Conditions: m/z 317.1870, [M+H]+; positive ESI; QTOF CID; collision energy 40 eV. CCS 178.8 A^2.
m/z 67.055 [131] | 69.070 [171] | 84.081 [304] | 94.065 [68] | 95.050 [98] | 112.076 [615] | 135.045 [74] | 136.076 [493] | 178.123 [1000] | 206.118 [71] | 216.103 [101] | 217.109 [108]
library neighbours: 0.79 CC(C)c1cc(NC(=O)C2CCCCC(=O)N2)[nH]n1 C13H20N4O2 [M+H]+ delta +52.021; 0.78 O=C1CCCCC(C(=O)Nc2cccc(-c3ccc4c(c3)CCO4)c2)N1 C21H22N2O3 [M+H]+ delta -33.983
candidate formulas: C9H26FN6O3P (+2.9 ppm), C18H24N2O3 (+3.3 ppm), C15H25F5O (-9.0 ppm); 25 CHNOPSFCl formulas within 10 ppm
formula: C18H24N2O3
smiles: C1(=O)CCCCC(C(=O)N2CCCCc3cc(OC)ccc32)N1
